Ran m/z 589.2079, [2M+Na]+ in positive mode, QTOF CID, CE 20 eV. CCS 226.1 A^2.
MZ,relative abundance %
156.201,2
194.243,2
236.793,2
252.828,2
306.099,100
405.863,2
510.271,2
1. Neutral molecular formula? C13H18ClN3O2
2. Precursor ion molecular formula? C26H36Cl2N6NaO4+
